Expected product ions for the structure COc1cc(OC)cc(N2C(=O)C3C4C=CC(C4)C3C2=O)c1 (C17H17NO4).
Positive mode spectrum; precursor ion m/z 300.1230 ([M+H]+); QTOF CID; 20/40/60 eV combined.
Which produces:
300.124:5[C17H18NO4+] 234.077:100[C12H12NO4+] 206.082:3[C11H12NO3+] 192.067:12[C10H10NO3+] 191.058:3[C10H9NO3+] 137.061:4[C8H9O2+] 122.037:10[C7H6O2+] 107.014:3 77.040:4[C6H5+]
